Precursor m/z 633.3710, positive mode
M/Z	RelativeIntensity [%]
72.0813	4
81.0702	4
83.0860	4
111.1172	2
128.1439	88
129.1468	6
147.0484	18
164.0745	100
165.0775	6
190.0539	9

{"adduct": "[2M+H]+", "formula": "C15H28N2O3S", "precursor_ion": "C30H57N4O6S2+", "fragments": "164.0745 C6H14NO2S+, 147.0484 C6H11O2S+, 128.1439 C8H18N+", "groups": "sulfone; urea", "smiles": "CC1CCC(NC(=O)NC2CC2CC(C)(C)C)CS1(=O)=O", "name": "rac-3-[(1R,2R)-2-(2,2-dimethylpropyl)cyclopropyl]-1-(6-methyl-1,1-dioxo-1lambda6-thian-3-yl)urea", "instrument": "Bruker timsTOF Pro 2", "collision_energy": "60 eV", "ccs": "263.4"}
